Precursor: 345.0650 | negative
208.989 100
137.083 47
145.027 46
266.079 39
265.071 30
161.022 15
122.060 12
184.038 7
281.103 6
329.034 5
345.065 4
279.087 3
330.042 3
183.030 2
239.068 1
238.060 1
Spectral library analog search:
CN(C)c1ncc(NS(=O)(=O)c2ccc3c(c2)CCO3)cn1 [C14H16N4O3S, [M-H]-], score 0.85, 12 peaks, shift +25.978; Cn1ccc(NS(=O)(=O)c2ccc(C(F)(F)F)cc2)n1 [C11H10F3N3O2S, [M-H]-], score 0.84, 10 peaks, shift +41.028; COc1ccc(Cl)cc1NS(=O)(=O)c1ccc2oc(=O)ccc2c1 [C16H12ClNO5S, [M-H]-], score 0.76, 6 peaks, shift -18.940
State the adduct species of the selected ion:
[M-H]-
Neutral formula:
C13H13F3N4O2S
Exercise: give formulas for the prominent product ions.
329.034 C12H8F3N4O2S-, 208.989 C7H4F3O2S-, 145.027 C7H4F3-, 137.083 C6H9N4-, 122.060 C5H6N4-
What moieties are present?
sulfonamide; benzene ring; pyrimidine; trifluoromethyl
Structure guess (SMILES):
CN(C)c1ncc(NS(=O)(=O)c2cccc(C(F)(F)F)c2)cn1
Instrument:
Orbitrap ID-X
Which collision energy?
60% (normalized)
